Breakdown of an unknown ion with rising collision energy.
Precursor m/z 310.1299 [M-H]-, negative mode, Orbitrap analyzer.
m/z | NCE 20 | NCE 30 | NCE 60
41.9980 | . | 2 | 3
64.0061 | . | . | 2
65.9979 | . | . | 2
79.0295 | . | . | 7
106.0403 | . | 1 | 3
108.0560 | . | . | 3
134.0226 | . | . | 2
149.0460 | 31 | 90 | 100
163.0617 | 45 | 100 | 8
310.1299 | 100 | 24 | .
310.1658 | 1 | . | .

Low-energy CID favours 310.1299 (C16H16N5O2-), whereas high-energy CID favours 149.0460 (C6H5N4O-).
Write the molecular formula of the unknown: C16H17N5O2
Which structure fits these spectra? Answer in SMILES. Cc1ccc(NC(=O)Cn2cnc3c(cnn3C)c2=O)cc1C
